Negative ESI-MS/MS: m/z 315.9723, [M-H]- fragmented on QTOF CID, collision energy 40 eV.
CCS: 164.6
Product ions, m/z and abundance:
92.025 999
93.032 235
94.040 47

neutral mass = 316.9793
fragments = 94.040 C4H4N3-; 92.025 C4H2N3-
formula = C11H9Cl2N3O2S
groups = sulfonamide; benzene ring; pyrimidine; aryl chloride
smiles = O=S(=O)(Cc1ccc(Cl)cc1Cl)Nc1ncccn1
